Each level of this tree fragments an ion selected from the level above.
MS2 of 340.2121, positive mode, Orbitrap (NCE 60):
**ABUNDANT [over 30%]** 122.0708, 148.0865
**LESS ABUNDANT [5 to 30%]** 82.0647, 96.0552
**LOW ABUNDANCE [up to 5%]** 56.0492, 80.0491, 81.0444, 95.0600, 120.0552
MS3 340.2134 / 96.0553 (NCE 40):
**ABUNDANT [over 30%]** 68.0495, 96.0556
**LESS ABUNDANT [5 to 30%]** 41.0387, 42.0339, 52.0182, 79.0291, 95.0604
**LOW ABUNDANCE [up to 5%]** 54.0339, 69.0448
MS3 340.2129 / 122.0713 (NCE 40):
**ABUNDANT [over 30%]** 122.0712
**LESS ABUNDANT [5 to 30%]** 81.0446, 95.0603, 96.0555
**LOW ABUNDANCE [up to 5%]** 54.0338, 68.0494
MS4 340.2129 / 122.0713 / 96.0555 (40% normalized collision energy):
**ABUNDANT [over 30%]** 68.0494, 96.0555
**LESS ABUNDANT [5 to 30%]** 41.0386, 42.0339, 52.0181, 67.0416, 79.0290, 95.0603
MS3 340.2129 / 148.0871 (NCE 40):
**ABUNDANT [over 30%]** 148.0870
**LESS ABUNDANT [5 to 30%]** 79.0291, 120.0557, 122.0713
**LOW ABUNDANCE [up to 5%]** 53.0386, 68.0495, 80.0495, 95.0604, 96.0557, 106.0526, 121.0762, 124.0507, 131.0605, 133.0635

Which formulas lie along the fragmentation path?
C19H26N5O+, minus C15H20N2O gives C4H6N3+
C19H26N5O+, minus C13H18N2O gives C6H8N3+, minus C2H2 gives C4H6N3+
C19H26N5O+, minus C11H16N2O gives C8H10N3+
Question: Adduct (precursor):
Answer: [M+H]+
Question: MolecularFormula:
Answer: C19H25N5O
Question: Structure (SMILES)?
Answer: Cc1cc(C)c(NC(=O)CN2CCN(c3cccnn3)CC2)c(C)c1
